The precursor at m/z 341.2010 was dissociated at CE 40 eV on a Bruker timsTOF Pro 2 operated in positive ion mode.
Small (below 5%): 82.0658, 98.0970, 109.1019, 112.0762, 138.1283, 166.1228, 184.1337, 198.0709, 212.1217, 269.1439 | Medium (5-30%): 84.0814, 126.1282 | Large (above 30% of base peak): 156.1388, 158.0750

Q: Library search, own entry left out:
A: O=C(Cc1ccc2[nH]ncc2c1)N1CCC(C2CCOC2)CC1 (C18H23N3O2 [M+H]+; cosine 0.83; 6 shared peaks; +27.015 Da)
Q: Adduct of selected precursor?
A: [M+H]+
Q: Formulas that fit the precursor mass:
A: C17H34Cl2O2 (+0.4 ppm), C16H34ClO3P (+0.9 ppm), C16H28N4O2S (+1.3 ppm), C13H29FN4O3S (-2.1 ppm); 33 CHNOPSFCl formulas within 10 ppm
Q: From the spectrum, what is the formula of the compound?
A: C16H28N4O2S
Q: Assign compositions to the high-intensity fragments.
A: 158.0750 C6H12N3S+, 156.1388 C9H18NO+, 138.1283 C9H16N+, 126.1282 C8H16N+, 112.0762 C6H10NO+, 98.0970 C6H12N+, 84.0814 C5H10N+
Q: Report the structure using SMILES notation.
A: CC1(C)CN(CC(=O)Nc2nnc(C(C)(C)C)s2)CC(C)(C)O1
